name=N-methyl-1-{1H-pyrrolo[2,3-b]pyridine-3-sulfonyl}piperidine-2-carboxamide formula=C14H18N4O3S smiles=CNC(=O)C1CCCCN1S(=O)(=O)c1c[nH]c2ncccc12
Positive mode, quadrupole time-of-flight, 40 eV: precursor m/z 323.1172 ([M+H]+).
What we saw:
above 30% of base peak: 84.082 133.040 181.007
5-30%: 117.045 118.053 143.119
Ion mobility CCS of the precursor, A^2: 174.7
